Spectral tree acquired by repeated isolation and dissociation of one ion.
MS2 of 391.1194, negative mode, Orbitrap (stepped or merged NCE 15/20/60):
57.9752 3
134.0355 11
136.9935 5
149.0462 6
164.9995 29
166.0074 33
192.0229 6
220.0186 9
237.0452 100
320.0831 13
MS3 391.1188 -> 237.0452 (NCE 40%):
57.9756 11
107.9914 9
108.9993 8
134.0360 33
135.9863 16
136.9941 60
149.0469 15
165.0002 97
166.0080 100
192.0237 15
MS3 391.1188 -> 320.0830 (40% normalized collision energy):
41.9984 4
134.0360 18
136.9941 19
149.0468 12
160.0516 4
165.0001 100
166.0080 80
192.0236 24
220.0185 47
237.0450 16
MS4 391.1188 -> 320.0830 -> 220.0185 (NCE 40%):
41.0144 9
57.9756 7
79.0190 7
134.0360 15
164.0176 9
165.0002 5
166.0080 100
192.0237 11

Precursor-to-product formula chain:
C16H19N6O4S- -(C7H10N2O2)-> C9H9N4O2S-
C16H19N6O4S- -(C3H5NO)-> C13H14N5O3S- -(C4H8N2O)-> C9H6N3O2S-
Adduct	[M-H]-
Formula	C16H20N6O4S
Smiles	CC(Sc1nnc(-c2ccco2)n1CCC(N)=O)C(=O)NC(=O)NC1CC1
